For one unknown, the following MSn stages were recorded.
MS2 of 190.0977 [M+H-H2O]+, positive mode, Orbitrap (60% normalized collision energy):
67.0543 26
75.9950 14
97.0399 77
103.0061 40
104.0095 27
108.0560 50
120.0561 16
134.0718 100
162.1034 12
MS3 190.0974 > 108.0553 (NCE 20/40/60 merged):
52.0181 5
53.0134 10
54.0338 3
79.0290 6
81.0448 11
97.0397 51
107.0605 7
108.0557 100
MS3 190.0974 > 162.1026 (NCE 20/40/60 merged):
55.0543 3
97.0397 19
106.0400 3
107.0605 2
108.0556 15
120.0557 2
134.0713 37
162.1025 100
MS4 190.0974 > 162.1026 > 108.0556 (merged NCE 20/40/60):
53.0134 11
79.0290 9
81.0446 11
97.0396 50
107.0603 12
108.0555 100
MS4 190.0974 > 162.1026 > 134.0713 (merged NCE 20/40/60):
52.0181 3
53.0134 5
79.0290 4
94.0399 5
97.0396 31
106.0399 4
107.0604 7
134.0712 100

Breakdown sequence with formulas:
C10H12N3O+ -(C5H6O)-> C5H6N3+
C10H12N3O+ -(CO)-> C9H12N3+ -(C4H6)-> C5H6N3+
C10H12N3O+ -(CO)-> C9H12N3+ -(C2H4)-> C7H8N3+
formula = C10H13N3O2
smiles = O=C(O)C1CCCN(c2ncccn2)C1
name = 1-(pyrimidin-2-yl)piperidine-3-carboxylic acid
